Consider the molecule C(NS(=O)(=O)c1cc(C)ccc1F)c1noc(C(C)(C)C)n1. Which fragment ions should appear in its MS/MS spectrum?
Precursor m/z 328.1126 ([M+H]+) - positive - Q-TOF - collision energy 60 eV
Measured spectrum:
- dominant (over 30%): 83.0295 109.0452
- intermediate (5 to 30%): 89.0389
- minor (up to 5%): 137.0505
CCS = 173.0
